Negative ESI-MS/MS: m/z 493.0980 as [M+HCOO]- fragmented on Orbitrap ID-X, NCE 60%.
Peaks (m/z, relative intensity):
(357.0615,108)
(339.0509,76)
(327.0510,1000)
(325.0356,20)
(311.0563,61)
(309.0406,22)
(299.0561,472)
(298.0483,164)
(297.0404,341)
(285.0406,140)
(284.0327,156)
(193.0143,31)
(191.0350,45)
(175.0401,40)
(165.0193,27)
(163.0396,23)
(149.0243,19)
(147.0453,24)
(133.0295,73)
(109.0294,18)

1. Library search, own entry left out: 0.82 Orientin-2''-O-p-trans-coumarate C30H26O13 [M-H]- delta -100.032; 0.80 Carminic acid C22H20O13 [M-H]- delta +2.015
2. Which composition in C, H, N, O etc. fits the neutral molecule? C21H20O11
3. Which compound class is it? Flavonoids / Flavonoid glycosides
4. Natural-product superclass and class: Shikimates and Phenylpropanoids / Flavonoids
5. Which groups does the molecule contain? phenol; alcohol; benzene ring
6. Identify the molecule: Orientin
7. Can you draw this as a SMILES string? O=c1cc(-c2ccc(O)c(O)c2)oc2c(C3OC(CO)C(O)C(O)C3O)c(O)cc(O)c12
